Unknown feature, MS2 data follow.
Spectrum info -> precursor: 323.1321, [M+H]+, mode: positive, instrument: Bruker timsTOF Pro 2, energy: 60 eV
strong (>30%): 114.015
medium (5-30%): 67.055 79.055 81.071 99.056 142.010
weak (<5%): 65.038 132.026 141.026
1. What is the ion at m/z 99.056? C4H7N2O+
2. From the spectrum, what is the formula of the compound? C15H16F2N4O2
3. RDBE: 9
4. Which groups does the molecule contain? amide; pyridine; aryl fluoride
5. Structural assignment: Cc1nnc(CC2CCC(NC(=O)c3ncc(F)cc3F)C2)o1
6. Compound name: 3,5-difluoro-N-[(1S,3R)-3-[(5-methyl-1,3,4-oxadiazol-2-yl)methyl]cyclopentyl]pyridine-2-carboxamide
